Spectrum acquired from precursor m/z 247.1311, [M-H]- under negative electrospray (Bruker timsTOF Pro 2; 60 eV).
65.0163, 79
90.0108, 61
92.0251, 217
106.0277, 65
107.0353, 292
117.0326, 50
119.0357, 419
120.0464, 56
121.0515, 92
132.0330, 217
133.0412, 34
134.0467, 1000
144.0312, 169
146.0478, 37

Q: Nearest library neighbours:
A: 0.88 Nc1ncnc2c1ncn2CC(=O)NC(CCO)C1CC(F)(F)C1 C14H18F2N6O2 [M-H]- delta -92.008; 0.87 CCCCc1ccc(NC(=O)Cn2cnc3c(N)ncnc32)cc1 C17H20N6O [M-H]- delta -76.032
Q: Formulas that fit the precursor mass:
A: C11H16N6O (-0.7 ppm), C11H24N2S2 (+1.2 ppm), C9H21N4O2P (-7.4 ppm); 10 CHNOPSFCl formulas within 10 ppm
Q: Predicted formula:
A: C11H16N6O
Q: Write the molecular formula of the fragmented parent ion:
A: C11H15N6O-
Q: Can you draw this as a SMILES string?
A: CCC(C)NC(=O)Cn1cnc2c(N)ncnc21
